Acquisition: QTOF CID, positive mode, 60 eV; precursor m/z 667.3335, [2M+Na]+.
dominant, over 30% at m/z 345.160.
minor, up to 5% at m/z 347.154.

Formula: C17H26N2O2S
Fragments: 345.160 C17H26N2NaO2S+
